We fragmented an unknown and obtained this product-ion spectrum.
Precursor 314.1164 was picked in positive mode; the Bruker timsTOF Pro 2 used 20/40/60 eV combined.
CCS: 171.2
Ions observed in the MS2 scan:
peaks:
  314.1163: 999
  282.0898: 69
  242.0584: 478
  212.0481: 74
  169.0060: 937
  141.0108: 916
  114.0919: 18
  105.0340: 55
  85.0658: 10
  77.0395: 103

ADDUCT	[M+H]+
FORMULA	C15H20ClNO4
SMILES	COCC1(C)CN(Cc2ccc(C(=O)O)c(Cl)c2)CCO1
NAME	2-chloro-4-{[2-(methoxymethyl)-2-methylmorpholin-4-yl]methyl}benzoic acid
